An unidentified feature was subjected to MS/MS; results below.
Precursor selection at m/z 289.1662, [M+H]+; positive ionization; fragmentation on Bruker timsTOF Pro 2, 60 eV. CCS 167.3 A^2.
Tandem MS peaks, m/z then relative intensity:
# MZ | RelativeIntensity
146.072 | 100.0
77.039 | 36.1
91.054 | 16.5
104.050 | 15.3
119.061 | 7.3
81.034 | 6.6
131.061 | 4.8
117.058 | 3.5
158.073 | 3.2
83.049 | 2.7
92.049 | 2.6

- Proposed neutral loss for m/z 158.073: C6H13NO2
- Determine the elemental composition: C15H20N4O2
- Connectivity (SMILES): COC1(CNCc2nncn2-c2ccccc2)CCOC1
- Name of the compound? [(3-methoxyoxolan-3-yl)methyl][(4-phenyl-4H-1,2,4-triazol-3-yl)methyl]amine
